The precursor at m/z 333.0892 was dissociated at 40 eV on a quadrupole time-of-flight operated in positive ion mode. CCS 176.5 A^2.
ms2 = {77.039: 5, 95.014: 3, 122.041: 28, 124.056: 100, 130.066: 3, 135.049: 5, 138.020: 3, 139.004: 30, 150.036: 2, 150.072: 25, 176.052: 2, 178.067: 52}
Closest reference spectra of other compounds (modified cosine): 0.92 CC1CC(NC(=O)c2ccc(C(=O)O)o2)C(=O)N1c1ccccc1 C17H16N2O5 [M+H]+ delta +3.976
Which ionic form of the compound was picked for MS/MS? [M+H]+
What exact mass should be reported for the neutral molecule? 332.0808
Composition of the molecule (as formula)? C16H13FN2O5
Formula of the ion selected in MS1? C16H14FN2O5+
Assigned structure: O=C(O)c1ccc(C(=O)NC2CCN(c3ccccc3F)C2=O)o1
